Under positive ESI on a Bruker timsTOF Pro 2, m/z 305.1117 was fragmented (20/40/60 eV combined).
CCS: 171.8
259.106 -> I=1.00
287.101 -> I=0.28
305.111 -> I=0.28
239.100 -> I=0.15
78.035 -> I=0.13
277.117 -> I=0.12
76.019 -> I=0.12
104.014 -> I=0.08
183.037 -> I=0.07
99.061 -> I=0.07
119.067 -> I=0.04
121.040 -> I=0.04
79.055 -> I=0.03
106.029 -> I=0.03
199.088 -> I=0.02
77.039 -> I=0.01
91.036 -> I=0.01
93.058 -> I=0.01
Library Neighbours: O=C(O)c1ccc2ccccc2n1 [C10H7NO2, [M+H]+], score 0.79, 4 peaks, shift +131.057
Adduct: [M+H]+
Formula: C13H15F3N2O3
Fragments: 287.101 C13H14F3N2O2+; 277.117 C12H16F3N2O2+; 259.106 C12H14F3N2O+; 119.067 C6H9F2+; 99.061 C6H8F+
Smiles: CCC(C)C(NC(=O)c1ccnc(C(=O)O)c1)C(F)(F)F
Name: 4-[(1,1,1-trifluoro-3-methylpentan-2-yl)carbamoyl]pyridine-2-carboxylic acid
